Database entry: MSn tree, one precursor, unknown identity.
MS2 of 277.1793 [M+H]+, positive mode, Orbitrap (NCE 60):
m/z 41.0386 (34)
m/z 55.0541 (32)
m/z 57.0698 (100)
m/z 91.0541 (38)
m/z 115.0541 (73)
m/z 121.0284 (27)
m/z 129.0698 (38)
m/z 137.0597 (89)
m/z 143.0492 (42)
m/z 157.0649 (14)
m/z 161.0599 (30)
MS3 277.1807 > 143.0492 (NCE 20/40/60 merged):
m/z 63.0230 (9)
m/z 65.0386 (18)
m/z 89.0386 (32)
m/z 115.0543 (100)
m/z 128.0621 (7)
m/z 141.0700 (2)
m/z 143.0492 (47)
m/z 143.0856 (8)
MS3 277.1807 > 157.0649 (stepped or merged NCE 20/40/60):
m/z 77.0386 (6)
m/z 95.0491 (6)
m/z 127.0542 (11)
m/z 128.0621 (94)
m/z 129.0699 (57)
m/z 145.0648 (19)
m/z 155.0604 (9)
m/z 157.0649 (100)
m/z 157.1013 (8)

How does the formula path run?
C17H25O3+ -(C7H18O2)-> C10H7O+
C17H25O3+ -(C6H16O2)-> C11H9O+
Formula: C17H24O3
Smiles: CCCCCCCC(=O)C=Cc1ccc(O)c(OC)c1
